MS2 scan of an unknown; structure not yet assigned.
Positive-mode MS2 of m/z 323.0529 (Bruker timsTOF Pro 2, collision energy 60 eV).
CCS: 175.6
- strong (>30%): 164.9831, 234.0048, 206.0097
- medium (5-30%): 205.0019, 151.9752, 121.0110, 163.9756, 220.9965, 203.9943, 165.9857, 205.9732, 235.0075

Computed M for [M+H]+: 323.0529 - 1.0073 = 322.0456
Neutral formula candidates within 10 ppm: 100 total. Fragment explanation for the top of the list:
C10H11FN2O9 +2.4 ppm, 88%
C8H13F3N2O6S +3.0 ppm, 91%
C14H14N2O3S2 +3.2 ppm, 95%
Going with C14H14N2O3S2 here - most fragments fit it, +3.2 ppm off, RDBE 9.
Here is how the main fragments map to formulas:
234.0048 C11H8NOS2+, loss of C3H7NO2
220.9965 C10H7NOS2+, loss of C4H8NO2
206.0097 C10H8NS2+, loss of C4H7NO3
205.9732 C9H4NOS2+, loss of C5H11NO2
205.0019 C10H7NS2+, loss of C4H8NO3
203.9943 C10H6NS2+, loss of C4H9NO3
Annotated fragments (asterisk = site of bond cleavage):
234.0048 *COc1cc2sc(C)nc2c2sccc12
220.9965 *Oc1cc2sc(C)nc2c2sccc12
206.0097 *c1cc2sc(C)nc2c2sccc12
205.9732 *Oc1cc2sc(*)nc2c2sccc12
The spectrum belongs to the C14H14N2O3S2 compound CCONC(=O)COc1cc2sc(C)nc2c2sccc12.
